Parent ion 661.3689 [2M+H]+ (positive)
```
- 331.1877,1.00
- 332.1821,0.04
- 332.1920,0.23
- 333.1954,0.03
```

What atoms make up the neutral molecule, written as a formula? C16H22N6O2. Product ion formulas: 331.1877 C16H23N6O2+. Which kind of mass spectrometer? Bruker timsTOF Pro 2. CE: 20 eV. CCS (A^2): 254.2.
